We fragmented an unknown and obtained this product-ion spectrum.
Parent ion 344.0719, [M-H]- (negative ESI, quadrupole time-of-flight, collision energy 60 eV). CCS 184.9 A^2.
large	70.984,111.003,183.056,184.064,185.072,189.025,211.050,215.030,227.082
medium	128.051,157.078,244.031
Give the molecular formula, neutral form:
C16H15N3O4S
Write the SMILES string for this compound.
N(Cc1nc(C(=O)O)cs1)C(=O)c1ccc2c(c1)CCC(=O)N2C
Structure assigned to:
2-{[(1-methyl-2-oxo-1,2,3,4-tetrahydroquinolin-6-yl)formamido]methyl}-1,3-thiazole-4-carboxylic acid
